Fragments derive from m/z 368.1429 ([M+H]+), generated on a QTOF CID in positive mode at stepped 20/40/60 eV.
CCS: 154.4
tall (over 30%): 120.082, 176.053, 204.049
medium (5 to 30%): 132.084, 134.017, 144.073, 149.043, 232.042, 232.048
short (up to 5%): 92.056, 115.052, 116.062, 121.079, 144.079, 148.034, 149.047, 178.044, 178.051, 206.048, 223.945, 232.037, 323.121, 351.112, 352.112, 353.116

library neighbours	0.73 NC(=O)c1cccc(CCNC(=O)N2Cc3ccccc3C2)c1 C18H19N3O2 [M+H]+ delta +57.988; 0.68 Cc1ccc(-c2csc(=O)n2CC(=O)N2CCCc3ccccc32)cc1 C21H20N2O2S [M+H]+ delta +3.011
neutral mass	367.1354
candidate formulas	C20H21N3O2S (+0.5 ppm), C14H26ClF4NOS (-1.0 ppm), C16H17N9S (+7.8 ppm); 86 CHNOPSFCl formulas within 10 ppm
formula	C20H21N3O2S
fragments	353.116 C19H19N3O2S+, 232.042 C12H10NO2S+, 204.049 C11H10NOS+, 176.053 C10H10NS+, 120.082 C8H10N+
smiles	Cc1sc(=O)n(CC(=O)N(C)c2ccc(CN)cc2)c1-c1ccccc1
name	N-[4-(aminomethyl)phenyl]-N-methyl-2-(5-methyl-2-oxo-4-phenyl-2,3-dihydro-1,3-thiazol-3-yl)acetamide
